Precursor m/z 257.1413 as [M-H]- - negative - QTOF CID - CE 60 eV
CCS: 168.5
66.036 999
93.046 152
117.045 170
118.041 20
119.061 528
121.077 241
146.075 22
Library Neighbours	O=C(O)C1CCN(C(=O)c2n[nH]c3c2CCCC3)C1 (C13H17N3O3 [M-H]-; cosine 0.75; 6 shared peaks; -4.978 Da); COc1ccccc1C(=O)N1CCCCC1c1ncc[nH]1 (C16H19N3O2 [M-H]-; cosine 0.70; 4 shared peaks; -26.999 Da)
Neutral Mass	258.1481
Formula	C14H18N4O
Fragments	121.077 C7H9N2-; 119.061 C7H7N2-; 117.045 C7H5N2-; 93.046 C5H5N2-; 66.036 C4H4N-
Smiles	O=C(NCCn1cccc1)c1[nH]nc2c1CCCC2
